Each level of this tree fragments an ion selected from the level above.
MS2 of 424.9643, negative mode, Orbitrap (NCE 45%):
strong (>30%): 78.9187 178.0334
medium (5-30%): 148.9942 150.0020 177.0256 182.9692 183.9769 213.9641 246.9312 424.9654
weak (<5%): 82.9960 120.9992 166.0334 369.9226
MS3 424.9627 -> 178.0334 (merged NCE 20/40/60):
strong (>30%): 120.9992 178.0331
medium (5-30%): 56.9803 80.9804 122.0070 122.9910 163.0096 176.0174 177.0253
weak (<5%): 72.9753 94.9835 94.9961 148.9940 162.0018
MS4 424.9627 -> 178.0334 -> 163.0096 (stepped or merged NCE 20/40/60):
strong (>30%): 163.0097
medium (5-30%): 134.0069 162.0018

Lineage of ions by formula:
C16H14BrN2O3S2- -(C7H6BrNO2S)-> C9H8NOS- -(CH3)-> C8H5NOS-
ADDUCT	[M-H]-
FORMULA	C16H15BrN2O3S2
SMILES	CCc1cc(-c2csc(S(=O)(=O)Nc3ccc(C)cc3Br)c2)on1
NAME	N-(2-bromo-4-methylphenyl)-4-(3-ethyl-1,2-oxazol-5-yl)thiophene-2-sulfonamide
